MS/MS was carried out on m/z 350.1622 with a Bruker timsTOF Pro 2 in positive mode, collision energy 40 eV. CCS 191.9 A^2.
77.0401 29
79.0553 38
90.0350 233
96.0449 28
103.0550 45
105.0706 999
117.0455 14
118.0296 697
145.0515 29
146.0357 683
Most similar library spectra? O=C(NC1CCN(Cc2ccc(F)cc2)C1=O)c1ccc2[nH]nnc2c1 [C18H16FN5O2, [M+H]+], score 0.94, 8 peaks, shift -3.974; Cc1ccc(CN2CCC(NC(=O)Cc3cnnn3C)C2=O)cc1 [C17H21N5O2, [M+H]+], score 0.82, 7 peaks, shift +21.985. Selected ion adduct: [M+H]+. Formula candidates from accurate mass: C10H21FN9O2P (+2.7 ppm), C19H19N5O2 (+3.0 ppm), C13H26F3NO4S (+4.2 ppm), C16H29ClNO3P (-7.0 ppm); 53 CHNOPSFCl formulas within 10 ppm. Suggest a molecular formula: C19H19N5O2. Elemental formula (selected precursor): C19H20N5O2+. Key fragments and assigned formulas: 146.0357 C7H4N3O+; 105.0706 C8H9+; 103.0550 C8H7+; 79.0553 C6H7+. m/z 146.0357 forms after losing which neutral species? C12H16N2O. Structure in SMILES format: Cc1ccc(CN2CCC(NC(=O)c3ccc4[nH]nnc4c3)C2=O)cc1. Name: N-{1-[(4-methylphenyl)methyl]-2-oxopyrrolidin-3-yl}-1H-1,2,3-benzotriazole-5-carboxamide.
